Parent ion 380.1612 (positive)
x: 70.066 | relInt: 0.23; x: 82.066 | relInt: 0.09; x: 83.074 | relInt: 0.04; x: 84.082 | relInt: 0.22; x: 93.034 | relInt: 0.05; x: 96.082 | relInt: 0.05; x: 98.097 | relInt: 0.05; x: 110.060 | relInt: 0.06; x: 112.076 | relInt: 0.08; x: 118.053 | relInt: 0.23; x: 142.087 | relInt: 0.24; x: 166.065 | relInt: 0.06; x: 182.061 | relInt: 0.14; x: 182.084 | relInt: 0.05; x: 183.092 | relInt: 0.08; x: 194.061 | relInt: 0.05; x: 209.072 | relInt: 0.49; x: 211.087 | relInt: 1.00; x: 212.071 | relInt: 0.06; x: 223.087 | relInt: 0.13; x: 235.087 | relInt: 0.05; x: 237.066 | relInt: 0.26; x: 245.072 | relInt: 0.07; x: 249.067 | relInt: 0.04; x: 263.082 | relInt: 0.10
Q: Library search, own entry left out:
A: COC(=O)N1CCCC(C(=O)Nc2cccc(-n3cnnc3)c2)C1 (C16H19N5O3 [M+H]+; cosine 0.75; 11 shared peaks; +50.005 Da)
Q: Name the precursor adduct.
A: [M+H]+
Q: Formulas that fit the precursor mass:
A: C15H26ClF4NO3 (+0.5 ppm), C21H21N3O4 (+1.9 ppm), C13H23ClF5N5 (-6.0 ppm); 93 CHNOPSFCl formulas within 10 ppm
Q: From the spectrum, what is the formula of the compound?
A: C21H21N3O4
Q: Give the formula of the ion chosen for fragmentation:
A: C21H22N3O4+
Q: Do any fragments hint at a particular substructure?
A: 84.082 = tetrahydropyridinium (piperidine type)
Q: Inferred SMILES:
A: COC(=O)N1CCCC(C(=O)Nc2ccc(-c3nc4ccccc4o3)cc2)C1
Q: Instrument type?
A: Bruker timsTOF Pro 2
Q: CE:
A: 60 eV
Q: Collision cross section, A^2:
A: 195.6
